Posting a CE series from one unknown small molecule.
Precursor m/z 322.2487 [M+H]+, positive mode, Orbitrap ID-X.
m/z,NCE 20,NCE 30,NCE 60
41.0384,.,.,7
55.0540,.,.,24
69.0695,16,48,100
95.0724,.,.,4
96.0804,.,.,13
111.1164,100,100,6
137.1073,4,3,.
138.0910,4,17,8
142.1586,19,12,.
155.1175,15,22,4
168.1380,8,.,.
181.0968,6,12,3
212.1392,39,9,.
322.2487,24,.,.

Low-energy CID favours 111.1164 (C8H15+), whereas high-energy CID favours 69.0695 (C5H9+).
FRAGMENTS: 212.1392 C10H18N3O2+, 181.0968 C9H13N2O2+, 155.1175 C8H15N2O+, 142.1586 C9H20N+, 138.0910 C8H12NO+, 111.1164 C8H15+, 96.0804 C6H10N+, 69.0695 C5H9+
FORMULA: C18H31N3O2
SMILES: Cc1noc(C)c1C(C)CNC(=O)N(C)C1CCC(C)(C)CC1
